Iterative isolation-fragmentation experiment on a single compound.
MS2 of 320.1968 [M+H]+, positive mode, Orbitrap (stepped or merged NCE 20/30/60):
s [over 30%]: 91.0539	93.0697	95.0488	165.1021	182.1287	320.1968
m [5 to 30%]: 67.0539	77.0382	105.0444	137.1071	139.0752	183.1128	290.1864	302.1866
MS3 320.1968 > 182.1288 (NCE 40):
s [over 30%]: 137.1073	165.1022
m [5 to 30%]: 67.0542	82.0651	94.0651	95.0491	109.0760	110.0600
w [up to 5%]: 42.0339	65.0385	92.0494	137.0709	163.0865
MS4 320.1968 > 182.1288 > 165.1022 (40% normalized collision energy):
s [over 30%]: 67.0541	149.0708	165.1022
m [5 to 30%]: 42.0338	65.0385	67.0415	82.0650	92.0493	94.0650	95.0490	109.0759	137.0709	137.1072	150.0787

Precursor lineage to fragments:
C17H26N3O3+ -(C8H10O2)-> C9H16N3O+ -(H3N)-> C9H13N2O+
{"formula": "C17H25N3O3", "smiles": "CCc1n[nH]c(=O)c(CNC(=O)C2CC23CCOCC3)c1CC"}
